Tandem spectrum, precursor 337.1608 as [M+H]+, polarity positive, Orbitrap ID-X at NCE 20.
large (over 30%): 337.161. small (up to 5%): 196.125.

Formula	C15H21FN6S
Rdbe	8
Smiles	CC(C)(C)c1ncnc(N2CCN(c3nnc(C)s3)CC2)c1F
